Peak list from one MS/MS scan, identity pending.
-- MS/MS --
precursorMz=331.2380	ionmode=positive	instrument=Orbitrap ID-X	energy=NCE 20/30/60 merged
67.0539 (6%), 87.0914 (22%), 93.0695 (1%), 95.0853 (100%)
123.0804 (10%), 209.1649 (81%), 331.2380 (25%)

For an [M+H]+ ion, the uncharged species has mass 331.2380 - 1.0073 = 330.2307 Da.
Filtering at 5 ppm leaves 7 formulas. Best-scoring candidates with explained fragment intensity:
C20H30N2O2 0.0 ppm, 100%
C17H31FN2O3 -3.5 ppm, 100%
C13H27FN8O +4.7 ppm, 100%
Tie-break: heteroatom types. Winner C20H30N2O2 (0.0 ppm, RDBE 7); runner-up C17H31FN2O3 needs more element kinds.
Going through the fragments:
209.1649 C12H21N2O+, loss of C8H10O
123.0804 C8H11O+, loss of C12H20N2O
95.0853 C7H11+, loss of C13H20N2O2
87.0914 C4H11N2+, loss of C16H20O2
67.0539 C5H7+, loss of C15H24N2O2
Substructure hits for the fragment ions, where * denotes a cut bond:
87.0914 *N1CCN(*)CC1
Record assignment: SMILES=O=C(C1CC2CCC1C2)N1CCN(C(=O)C2CC3CCC2C3)CC1; formula=C20H30N2O2
